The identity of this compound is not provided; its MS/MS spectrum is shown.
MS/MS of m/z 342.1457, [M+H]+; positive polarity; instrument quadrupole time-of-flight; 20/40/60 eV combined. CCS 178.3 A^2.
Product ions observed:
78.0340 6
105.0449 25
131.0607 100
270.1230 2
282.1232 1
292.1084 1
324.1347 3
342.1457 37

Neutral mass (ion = [M+H]+): 342.1457 - 1.0073 = 341.1384 Da.
Q: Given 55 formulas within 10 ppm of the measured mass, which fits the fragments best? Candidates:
C16H24NO5P -2.3 ppm, 100%
C18H19N3O4 +2.5 ppm, 99%
C16H16FN7O -4.7 ppm, 100%
C14H23F3NO3P +4.9 ppm, 100%
C12H20N7O3P +5.6 ppm, 100%
Tied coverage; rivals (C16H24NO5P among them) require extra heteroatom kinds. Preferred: C18H19N3O4, +2.5 ppm, RDBE 11.
Assign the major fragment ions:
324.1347 C18H18N3O3+, loss of water (H2O)
131.0607 C8H7N2+, loss of C10H13NO4
Here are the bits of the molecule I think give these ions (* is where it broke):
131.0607 *Cc1cn2ccccc2n1
Taken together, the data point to COCC(=O)Nc1ccc(OC)c(OCc2cn3ccccc3n2)c1 (C18H19N3O4).
